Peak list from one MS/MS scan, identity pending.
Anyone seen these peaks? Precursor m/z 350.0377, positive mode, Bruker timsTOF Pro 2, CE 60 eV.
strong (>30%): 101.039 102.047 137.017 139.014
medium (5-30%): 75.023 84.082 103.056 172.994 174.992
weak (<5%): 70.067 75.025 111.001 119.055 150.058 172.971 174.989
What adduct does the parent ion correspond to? [M+H]+
What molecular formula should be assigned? C14H17Cl2NO3S
Assigned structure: c1cc(Cl)c(Cl)cc1C(C)C(=O)N1CCS(=O)(=O)C(C)C1
